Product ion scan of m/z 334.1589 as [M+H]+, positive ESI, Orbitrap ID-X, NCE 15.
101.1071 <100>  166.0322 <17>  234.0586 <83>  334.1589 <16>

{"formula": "C17H23N3O2S", "fragments": "234.0586 C12H12NO2S+, 166.0322 C8H8NOS+, 101.1071 C5H13N2+", "groups": "amide, tertiary amine, piperazine, furan, thiophene", "smiles": "s1c(C)c(C)c(CN2CCN(C)CC2)c1NC(=O)c1ccco1"}
